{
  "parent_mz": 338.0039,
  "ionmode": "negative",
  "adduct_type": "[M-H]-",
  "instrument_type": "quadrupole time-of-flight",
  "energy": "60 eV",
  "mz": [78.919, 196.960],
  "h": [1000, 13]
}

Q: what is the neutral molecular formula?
C14H14BrNO4
Precursor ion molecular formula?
C14H13BrNO4-
Precursor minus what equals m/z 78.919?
C14H13NO4
Are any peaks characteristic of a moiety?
78.919 = bromide
Structure, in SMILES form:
COC(=O)C1(NC(=O)C2COc3ccc(Br)cc32)CC1
